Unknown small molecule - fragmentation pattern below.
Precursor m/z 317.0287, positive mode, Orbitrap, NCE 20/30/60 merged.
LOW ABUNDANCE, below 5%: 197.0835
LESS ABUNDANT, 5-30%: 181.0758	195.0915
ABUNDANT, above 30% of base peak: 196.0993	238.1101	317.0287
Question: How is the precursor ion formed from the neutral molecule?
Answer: [M+H]+
Question: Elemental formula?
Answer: C15H13BrN2O
Question: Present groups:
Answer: amide; benzene ring; indole; aryl bromide
Question: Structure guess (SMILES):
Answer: CC(=O)Nc1ccc2c(c1)c1cc(Br)ccc1n2C
